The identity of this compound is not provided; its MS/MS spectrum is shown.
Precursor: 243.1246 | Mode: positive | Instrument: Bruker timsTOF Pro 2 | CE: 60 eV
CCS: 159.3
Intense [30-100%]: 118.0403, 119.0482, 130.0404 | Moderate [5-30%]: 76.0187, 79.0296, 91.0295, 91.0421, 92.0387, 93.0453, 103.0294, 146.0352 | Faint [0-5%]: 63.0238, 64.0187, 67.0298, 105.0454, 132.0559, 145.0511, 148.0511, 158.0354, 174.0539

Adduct [M+H]+ -> M = 243.1246 - 1.0073 = 242.1173 Da
Searched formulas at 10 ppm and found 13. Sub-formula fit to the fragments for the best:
C13H14N4O +2.3 ppm, 98%
C10H15FN4O2 -2.4 ppm, 58%
C11H19N2O2P -4.5 ppm, 23%
C12H19ClN2O -5.2 ppm, 14%
We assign C13H14N4O, which fits the MS/MS peaks best (+2.3 ppm; RDBE = 9).
Annotated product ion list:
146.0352 C7H4N3O+, loss of C6H11N
130.0404 C7H4N3+, loss of C6H11NO
118.0403 C6H4N3+, loss of C7H11NO
103.0294 C6H3N2+, loss of C7H12N2O
91.0421 C6H5N+, loss of C7H10N3O
Substructures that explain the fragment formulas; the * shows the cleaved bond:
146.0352 *C(=O)c1cnn2ccncc12
118.0403 *c1cnn2ccncc12
We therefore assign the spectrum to O=C(c1cnn2ccncc12)N1CCC12CCC2, a compound of formula C13H14N4O.
